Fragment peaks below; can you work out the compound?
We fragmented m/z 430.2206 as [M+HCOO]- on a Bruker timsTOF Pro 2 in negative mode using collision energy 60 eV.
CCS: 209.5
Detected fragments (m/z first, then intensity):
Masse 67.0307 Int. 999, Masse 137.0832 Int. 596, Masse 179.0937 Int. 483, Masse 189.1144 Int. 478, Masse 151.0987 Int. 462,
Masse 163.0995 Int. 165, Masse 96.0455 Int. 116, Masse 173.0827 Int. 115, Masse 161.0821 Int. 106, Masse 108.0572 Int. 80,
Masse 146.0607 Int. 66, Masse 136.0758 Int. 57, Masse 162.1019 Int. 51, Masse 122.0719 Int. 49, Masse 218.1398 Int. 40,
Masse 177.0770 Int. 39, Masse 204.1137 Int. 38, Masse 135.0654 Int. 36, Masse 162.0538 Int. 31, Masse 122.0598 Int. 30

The [M+HCOO]- assignment implies a neutral mass of 430.2206 - 44.9982 = 385.2224 Da.
The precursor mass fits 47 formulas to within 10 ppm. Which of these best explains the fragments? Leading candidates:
C19H27N7O2 -0.6 ppm, 100%
C18H31N3O6 +2.9 ppm, 100%
C17H26F3N7 +5.8 ppm, 100%
Fragment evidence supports C19H27N7O2 and C18H31N3O6 equally; accepted formula C19H27N7O2 at -0.6 ppm with RDBE 10.
Subformula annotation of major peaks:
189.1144 C10H13N4-, loss of C10H15N3O4
179.0937 C8H11N4O-, loss of C12H17N3O3
173.0827 C9H9N4-, loss of C11H19N3O4
163.0995 C8H11N4-, loss of C12H17N3O4
151.0987 C7H11N4-, loss of C13H17N3O4
137.0832 C6H9N4-, loss of C14H19N3O4
108.0572 C5H6N3-, loss of C15H22N4O4
96.0455 C5H6NO-, loss of C15H22N6O3
67.0307 C3H3N2-, loss of C17H25N5O4
Matched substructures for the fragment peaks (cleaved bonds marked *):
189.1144 *C1CC(*)N(c2cc(N(C)C)ncn2)C1
179.0937 *C(O)CN(*)c1cc(N(C)C)ncn1
151.0987 *CN(*)c1cc(N(C)C)ncn1
137.0832 *N(*)c1cc(N(C)C)ncn1
It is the C19H27N7O2 compound drawn as c1(N(C)C)cc(N2CC(O)CC2CNC(=O)C2CC(n3ccnc3)C2)ncn1.
